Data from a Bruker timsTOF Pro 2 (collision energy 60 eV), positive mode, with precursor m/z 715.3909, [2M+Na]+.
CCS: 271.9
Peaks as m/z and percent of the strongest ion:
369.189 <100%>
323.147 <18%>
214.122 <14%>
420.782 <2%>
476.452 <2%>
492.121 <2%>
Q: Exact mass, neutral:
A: 346.2005
Q: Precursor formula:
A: C36H52N8NaO6+
Q: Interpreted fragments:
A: 369.189 C18H26N4NaO3+, 323.147 C16H20N4NaO2+
Q: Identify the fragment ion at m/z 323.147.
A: C16H20N4NaO2+
Q: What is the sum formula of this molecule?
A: C18H26N4O3
Q: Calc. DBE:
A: 8
Q: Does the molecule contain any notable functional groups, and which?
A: ester; amide; piperidine; pyrazole
Q: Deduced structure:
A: CCOC(=O)c1c[nH]n(C2CCN(C(=O)C3=CCCCC3)CC2)c1=N
